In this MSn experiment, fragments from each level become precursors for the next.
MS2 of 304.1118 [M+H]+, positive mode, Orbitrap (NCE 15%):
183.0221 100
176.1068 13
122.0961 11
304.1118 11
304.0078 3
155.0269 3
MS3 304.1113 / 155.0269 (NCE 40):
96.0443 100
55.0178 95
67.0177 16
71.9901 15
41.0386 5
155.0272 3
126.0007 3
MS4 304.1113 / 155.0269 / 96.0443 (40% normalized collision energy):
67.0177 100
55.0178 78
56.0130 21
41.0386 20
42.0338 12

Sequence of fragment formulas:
C15H18N3O2S+, minus C9H11NO gives C6H7N2OS+, minus CHNS gives C5H6NO+
1. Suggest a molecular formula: C15H17N3O2S
2. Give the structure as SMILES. Cc1ccc(C)c(NC(=O)CSc2nc(=O)cc(C)[nH]2)c1
